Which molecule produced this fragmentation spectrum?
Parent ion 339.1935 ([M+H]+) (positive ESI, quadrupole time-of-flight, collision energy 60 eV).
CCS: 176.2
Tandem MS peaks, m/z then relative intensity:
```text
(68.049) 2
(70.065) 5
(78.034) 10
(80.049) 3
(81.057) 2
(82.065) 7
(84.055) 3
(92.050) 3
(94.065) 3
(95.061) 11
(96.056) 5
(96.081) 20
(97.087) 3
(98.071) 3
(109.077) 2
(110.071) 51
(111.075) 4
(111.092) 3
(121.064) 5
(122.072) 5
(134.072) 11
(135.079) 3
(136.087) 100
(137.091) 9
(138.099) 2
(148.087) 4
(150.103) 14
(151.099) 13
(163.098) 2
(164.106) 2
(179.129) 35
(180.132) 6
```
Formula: C18H22N6O. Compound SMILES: Cc1nc(C2CCCN(CCc3nc(-c4ccccc4)no3)C2)n[nH]1. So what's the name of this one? 3-(5-methyl-1H-1,2,4-triazol-3-yl)-1-[2-(3-phenyl-1,2,4-oxadiazol-5-yl)ethyl]piperidine.
